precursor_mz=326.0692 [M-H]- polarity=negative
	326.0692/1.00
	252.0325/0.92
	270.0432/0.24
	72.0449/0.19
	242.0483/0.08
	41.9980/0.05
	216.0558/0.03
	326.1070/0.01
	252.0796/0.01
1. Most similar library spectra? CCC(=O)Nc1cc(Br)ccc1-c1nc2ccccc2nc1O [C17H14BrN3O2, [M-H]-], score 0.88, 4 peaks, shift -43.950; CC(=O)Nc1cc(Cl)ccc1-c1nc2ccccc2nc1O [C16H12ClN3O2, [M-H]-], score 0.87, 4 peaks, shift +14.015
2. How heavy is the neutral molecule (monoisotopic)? 327.0775
3. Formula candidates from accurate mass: C14H18Cl2F3N (-1.1 ppm), C17H14ClN3O2 (-3.0 ppm), C10H19ClN3O5P (+4.3 ppm); 36 CHNOPSFCl formulas within 5 ppm
4. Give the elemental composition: C17H14ClN3O2
5. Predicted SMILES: CCC(=O)Nc1ccccc1-c1nc2cc(Cl)ccc2[nH]c1=O
6. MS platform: Orbitrap ID-X
7. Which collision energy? NCE 20/45/60 merged
